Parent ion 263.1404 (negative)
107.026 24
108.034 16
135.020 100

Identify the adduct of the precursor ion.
[M-H]-
What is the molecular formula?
C14H20N2O3
Elemental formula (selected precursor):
C14H19N2O3-
Main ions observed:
135.020 C6H3N2O2-, 108.034 C5H4N2O-, 107.026 C5H3N2O-
Can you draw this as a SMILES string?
CC(C)COc1ccc(NC(=O)C2CCOC2)cn1
Give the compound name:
N-[6-(2-methylpropoxy)pyridin-3-yl]oxolane-3-carboxamide
Instrument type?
Bruker timsTOF Pro 2
Which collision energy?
60 eV
Collision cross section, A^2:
172.7
